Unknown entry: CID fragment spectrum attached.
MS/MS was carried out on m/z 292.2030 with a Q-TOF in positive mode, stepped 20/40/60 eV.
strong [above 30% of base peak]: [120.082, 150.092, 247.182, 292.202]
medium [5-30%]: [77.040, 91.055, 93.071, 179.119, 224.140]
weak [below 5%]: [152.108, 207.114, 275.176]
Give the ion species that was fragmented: [M+H]+
Assignment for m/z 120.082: C8H10N+
Neutral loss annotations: CH3NO (formamide (or NH3 + CO)) to 247.182
Molecular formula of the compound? C16H25N3O2
Which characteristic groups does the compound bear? amide; methoxy; tertiary amine; pyridine
Compound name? 2-{cyclopentyl[(4-methoxy-3,5-dimethylpyridin-2-yl)methyl]amino}acetamide
Top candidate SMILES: C1CCCC1N(CC(N)=O)Cc1ncc(C)c(OC)c1C
